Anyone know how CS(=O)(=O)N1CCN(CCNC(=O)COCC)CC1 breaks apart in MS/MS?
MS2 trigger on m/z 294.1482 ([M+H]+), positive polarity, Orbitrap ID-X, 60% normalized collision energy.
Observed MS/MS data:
130.0860	100	C6H12NO2+
112.0992	5	C6H12N2+
102.0546	20	C4H8NO2+
59.0489	53	C3H7O+
58.0649	4	C3H8N+
56.0493	44	C3H6N+
44.0493	3	C2H6N+
41.0385	3	C3H5+
